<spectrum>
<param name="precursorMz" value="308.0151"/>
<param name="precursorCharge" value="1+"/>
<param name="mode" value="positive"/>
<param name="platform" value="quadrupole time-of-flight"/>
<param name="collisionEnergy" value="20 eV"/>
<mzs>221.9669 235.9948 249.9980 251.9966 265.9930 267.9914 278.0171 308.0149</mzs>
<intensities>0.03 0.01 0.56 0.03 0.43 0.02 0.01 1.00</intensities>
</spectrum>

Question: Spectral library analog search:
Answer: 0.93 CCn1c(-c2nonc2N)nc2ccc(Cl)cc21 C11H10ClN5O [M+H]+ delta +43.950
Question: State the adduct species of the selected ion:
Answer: [M+H]+
Question: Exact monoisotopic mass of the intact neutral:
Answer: 307.0069
Question: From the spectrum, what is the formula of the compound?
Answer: C11H10BrN5O
Question: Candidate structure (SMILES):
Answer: n1(CC)c(-c2nonc2N)nc2cc(Br)ccc21
